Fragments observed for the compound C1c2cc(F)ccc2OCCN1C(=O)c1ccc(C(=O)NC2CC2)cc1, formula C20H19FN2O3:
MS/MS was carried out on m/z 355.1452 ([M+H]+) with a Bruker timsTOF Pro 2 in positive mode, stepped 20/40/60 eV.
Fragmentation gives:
MAJOR (above 30% of base peak)	188.0709 [C11H10NO2+], 298.0876 [C17H13FNO3+], 104.0259 [C7H4O+]
MODERATE (5-30%)	105.0337 [C7H5O+], 160.0761 [C10H10NO+], 355.1457 [C20H20FN2O3+], 231.1131 [C13H15N2O2+], 77.0390 [C6H5+], 115.0547 [C9H7+], 132.0209 [C8H4O2+], 145.0525 [C9H7NO+]
MINOR (below 5%)	117.0577 [C8H7N+], 133.0652 [C9H9O+], 132.0811 [C9H10N+], 76.0310 [C6H4+], 105.0701 [C8H9+], 242.0978 [C15H13FNO+]
CCS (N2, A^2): 189.1
